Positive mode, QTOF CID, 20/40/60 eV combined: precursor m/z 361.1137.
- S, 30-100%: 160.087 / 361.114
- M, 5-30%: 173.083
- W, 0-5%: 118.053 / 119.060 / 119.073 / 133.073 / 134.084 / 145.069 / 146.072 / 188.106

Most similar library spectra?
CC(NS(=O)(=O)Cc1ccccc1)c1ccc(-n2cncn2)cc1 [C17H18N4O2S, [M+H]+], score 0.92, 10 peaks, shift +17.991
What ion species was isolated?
[M+H]+
Formula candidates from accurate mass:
C17H17FN4O2S (+2.2 ppm), C10H25N4O4PS2 (+2.6 ppm), C9H18F6N4O2S (+2.7 ppm), C13H19F3O8 (+8.9 ppm); 111 CHNOPSFCl formulas within 10 ppm
Which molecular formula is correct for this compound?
C17H17FN4O2S
Name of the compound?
1-(4-fluorophenyl)-N-{1-[4-(1H-1,2,4-triazol-1-yl)phenyl]ethyl}methanesulfonamide
Structure, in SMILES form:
CC(NS(=O)(=O)Cc1ccc(F)cc1)c1ccc(-n2cncn2)cc1
